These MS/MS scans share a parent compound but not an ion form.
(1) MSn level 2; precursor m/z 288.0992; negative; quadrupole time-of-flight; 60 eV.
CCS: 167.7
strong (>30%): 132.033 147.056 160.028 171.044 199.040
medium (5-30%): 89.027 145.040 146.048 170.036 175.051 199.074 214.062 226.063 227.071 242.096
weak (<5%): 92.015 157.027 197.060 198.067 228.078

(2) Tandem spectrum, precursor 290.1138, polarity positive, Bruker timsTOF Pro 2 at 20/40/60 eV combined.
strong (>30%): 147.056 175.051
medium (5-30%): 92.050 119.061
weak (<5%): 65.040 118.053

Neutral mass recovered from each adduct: 289.1065 from 288.0992 as [M-H]-; 289.1065 from 290.1138 as [M+H]+.
1. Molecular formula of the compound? C14H15N3O4
2. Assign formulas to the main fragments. from the [M-H]- precursor, 175.051 C9H7N2O2-; 160.028 C8H4N2O2-; 147.056 C8H7N2O-; 145.040 C8H5N2O-; 132.033 C7H4N2O-
3. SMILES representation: Cn1c(=O)[nH]c2ccc(C(=O)N3CCCC3C(=O)O)cc21
